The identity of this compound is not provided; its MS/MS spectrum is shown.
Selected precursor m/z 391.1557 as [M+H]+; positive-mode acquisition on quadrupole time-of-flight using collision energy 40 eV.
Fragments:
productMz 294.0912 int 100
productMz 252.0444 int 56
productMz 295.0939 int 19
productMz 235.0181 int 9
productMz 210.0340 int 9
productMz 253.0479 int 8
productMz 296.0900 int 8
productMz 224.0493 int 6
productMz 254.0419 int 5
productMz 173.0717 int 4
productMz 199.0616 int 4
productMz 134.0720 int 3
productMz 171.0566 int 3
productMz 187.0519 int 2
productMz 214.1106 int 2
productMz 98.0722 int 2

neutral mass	390.1474
fragments	294.0912 C13H16N3O3S+, 252.0444 C10H10N3O3S+, 235.0181 C10H7N2O3S+, 134.0720 C7H8N3+
formula	C17H22N6O3S
groups	amide, sulfonamide, benzene ring, imidazole, pyrazole
smiles	c1c(S(N)(=O)=O)ccc2c1nc(CCC(=O)Nc1cc(C)n[nH]1)n2CCC
